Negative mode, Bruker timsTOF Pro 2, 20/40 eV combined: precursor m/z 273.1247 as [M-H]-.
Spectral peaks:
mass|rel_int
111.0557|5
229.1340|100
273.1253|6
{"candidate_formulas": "C15H18N2O3 (+0.9 ppm), C12H19FN2O4 (-3.3 ppm), C11H22F3O2P (+3.7 ppm), C14H23ClO3 (-5.8 ppm); 19 CHNOPSFCl formulas within 10 ppm", "formula": "C15H18N2O3", "fragments": "229.1340 C14H17N2O-; 111.0557 C5H7N2O-", "smiles": "Cc1ccc(C)c(CN(C)Cc2nc(C(=O)O)co2)c1"}
